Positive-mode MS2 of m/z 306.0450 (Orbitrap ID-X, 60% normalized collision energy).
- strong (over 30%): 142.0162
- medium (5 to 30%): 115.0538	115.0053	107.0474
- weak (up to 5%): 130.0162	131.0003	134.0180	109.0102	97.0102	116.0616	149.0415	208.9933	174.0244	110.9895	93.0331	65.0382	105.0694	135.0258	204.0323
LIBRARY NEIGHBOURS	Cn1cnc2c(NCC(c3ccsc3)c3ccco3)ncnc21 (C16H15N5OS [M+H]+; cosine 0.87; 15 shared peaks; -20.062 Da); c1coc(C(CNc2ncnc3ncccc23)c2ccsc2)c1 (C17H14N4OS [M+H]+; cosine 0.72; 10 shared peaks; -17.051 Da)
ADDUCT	[M+H]+
NEUTRAL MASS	305.0390
CANDIDATE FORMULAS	C7H9ClFN9S (+1.0 ppm), C7H17ClN3O4PS (+3.7 ppm), C14H12ClN3OS (-4.1 ppm); 30 CHNOPSFCl formulas within 5 ppm
FORMULA	C14H12ClN3OS
SMILES	Clc1cnc(NCC(c2ccsc2)c2ccco2)nc1
